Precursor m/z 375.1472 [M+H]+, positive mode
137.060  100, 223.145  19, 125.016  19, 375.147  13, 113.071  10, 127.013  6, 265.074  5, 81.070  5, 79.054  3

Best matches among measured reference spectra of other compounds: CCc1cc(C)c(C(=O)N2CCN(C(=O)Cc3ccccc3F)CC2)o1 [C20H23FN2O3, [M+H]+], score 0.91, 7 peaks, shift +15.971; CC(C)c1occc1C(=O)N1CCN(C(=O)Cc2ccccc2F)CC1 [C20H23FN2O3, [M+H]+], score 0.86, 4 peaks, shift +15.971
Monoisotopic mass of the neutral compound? 374.1397
Formula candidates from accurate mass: C20H23ClN2O3 (+0.5 ppm), C11H27N4O6PS (+2.8 ppm), C12H21F3N4O6 (-3.7 ppm), C13H25F2N2O6P (-5.1 ppm); 103 CHNOPSFCl formulas within 10 ppm
Molecular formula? C20H23ClN2O3
Q: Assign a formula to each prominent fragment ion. 265.074 C13H14ClN2O2+, 223.145 C12H19N2O2+, 137.060 C8H9O2+, 125.016 C7H6Cl+, 113.071 C5H9N2O+, 81.070 C6H9+, 79.054 C6H7+
Calc. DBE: 10
Structural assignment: CCc1oc(C(=O)N2CCN(C(=O)Cc3ccccc3Cl)CC2)cc1C
Instrument: Bruker timsTOF Pro 2
Which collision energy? stepped 20/40/60 eV
CCS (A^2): 190.1
